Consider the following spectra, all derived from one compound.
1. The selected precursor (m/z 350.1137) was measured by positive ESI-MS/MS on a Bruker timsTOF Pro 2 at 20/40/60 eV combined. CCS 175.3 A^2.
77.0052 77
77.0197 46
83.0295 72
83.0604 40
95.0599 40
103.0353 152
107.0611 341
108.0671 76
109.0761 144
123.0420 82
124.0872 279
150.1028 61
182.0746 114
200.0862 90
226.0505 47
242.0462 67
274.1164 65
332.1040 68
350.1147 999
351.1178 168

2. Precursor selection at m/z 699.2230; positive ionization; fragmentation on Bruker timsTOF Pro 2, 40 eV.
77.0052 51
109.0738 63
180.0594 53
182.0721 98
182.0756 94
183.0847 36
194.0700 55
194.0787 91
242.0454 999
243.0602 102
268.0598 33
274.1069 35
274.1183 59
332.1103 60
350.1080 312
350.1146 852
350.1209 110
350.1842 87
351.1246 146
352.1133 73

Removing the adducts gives 349.1064 from 350.1137 as [M+H]+, 349.1079 from 699.2230 as [2M+H]+.
- Which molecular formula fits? C14H18F3N3O2S
- For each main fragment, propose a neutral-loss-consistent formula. from the [M+H]+ precursor, 182.0746 C8H12N3S+, 124.0872 C6H10N3+, 123.0420 C5H6F3+, 109.0761 C6H9N2+, 103.0353 C5H5F2+
- Which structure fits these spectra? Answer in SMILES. Cn1cc(C2CS(=O)CCN2C(=O)CC2(C(F)(F)F)CC2)cn1
